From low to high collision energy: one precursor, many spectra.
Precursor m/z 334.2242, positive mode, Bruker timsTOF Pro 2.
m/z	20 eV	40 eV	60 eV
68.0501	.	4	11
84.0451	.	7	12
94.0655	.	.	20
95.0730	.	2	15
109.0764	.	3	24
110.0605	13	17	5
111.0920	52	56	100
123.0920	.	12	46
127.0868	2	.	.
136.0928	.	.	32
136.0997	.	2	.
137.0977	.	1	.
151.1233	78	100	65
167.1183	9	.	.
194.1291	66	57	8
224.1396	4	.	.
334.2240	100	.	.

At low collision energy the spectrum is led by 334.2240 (C17H28N5O2+); at high energy, 111.0920 (C6H11N2+) takes over.
- What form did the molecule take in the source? [M+H]+
- MS2 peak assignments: 194.1291 C10H16N3O+; 151.1233 C9H15N2+; 123.0920 C7H11N2+; 111.0920 C6H11N2+; 110.0605 C6H8NO+; 109.0764 C6H9N2+; 94.0655 C6H8N+; 84.0451 C4H6NO+
- Formula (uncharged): C17H27N5O2
- Output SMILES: CCC(NC(=O)N(C)Cc1c(C)noc1C)c1c(C)nn(C)c1C
